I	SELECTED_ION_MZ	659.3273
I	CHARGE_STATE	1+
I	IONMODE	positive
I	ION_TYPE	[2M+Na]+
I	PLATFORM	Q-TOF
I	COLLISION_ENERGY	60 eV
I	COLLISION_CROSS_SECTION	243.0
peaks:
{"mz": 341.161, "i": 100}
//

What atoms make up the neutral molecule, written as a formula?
C16H22N4O3
Elemental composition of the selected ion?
C32H44N8NaO6+
